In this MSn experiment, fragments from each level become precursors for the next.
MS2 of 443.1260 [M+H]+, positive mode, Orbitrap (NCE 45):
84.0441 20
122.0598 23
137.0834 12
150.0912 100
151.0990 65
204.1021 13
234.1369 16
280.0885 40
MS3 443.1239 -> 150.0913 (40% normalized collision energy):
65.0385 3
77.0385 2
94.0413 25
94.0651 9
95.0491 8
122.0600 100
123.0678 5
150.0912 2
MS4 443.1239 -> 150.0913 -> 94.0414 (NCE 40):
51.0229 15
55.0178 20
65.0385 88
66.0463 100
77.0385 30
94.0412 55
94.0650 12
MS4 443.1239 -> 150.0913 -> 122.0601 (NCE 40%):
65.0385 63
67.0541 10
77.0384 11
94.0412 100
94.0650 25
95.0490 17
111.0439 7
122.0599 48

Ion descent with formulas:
C20H22F3N2O4S+ -(C11H10F3NO3S)-> C9H12NO+ -(C3H6N)-> C6H6O+
C20H22F3N2O4S+ -(C11H10F3NO3S)-> C9H12NO+ -(C2H4)-> C7H8NO+
Top-ranked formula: C20H21F3N2O4S
Annotation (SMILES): C1C(CNS(=O)(=O)c2ccccc2C(F)(F)F)CC(=O)N1c1ccc(OCC)cc1
